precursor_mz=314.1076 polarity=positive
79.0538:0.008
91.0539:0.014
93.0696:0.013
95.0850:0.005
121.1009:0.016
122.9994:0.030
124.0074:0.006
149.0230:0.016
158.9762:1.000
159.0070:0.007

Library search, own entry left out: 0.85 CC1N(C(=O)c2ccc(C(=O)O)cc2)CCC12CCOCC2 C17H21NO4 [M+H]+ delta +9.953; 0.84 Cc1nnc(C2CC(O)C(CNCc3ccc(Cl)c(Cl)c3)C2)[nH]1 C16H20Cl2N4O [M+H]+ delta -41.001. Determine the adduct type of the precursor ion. [M+H]+. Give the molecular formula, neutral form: C16H21Cl2NO. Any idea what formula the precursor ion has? C16H22Cl2NO+. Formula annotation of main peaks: 158.9762 C7H5Cl2+. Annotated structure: O=C(CCC1CCCCC1)NCc1ccc(Cl)c(Cl)c1. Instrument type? Orbitrap ID-X. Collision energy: NCE 60%.
